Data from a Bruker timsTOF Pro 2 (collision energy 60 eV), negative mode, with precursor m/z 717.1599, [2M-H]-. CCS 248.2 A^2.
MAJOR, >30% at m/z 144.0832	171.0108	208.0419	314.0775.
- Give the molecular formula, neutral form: C18H17NO5S
- Main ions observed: 171.0108 C7H7O3S-; 144.0832 C10H10N-
- Functional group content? carboxylic acid, methoxy, aniline nitrogen, sulfonamide, benzene ring
- Which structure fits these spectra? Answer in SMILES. OC(=O)c1ccc(S(=O)(=O)N2CC3(CC3)c3ccccc32)cc1OC
